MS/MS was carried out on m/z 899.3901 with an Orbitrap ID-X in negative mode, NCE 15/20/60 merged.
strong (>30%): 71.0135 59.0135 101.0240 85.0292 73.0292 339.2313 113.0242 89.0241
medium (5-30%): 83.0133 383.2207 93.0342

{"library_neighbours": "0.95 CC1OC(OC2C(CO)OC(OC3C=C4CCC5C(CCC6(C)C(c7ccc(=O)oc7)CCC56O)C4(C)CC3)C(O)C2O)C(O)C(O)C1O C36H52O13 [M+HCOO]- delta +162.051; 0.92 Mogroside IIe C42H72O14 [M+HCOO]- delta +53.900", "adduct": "[M+HCOO]-", "formula": "C42H62O18", "precursor_ion": "C43H63O20-", "diagnostic_ions": "113.0242 = hexuronic-acid or hexose ring fragment; 59.0135 = acetate or sugar cross-ring ion", "class": "Lipids and lipid-like molecules > Steroids and steroid derivatives > Steroid lactones", "smiles": "CC1OC(OC2C(OC3C(O)C(CO)OC(OC4C=C5CCC6C(CCC7(C)C(c8ccc(=O)oc8)CCC67O)C5(C)CC4)C3O)OC(CO)C(O)C2O)C(O)C(O)C1O"}
